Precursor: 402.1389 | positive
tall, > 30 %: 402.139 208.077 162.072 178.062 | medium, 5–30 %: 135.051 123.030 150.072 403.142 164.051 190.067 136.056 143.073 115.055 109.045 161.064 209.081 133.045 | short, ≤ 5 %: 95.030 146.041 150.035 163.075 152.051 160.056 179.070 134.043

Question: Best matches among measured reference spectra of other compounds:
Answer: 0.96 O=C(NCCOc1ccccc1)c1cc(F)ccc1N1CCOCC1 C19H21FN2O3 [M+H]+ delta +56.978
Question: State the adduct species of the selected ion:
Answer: [M+H]+
Question: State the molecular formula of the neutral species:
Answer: C21H21ClFN3O2
Question: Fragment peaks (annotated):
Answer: 208.077 C11H11FNO2+, 190.067 C11H9FNO+, 164.051 C9H7FNO+, 162.072 C10H9FN+, 150.072 C9H9FN+
Question: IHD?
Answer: 12
Question: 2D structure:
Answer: O=C(NCCc1c[nH]c2cc(Cl)ccc12)c1cc(F)ccc1N1CCOCC1
Question: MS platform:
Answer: Bruker timsTOF Pro 2
Question: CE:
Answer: stepped 20/40/60 eV
Question: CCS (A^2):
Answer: 186.2
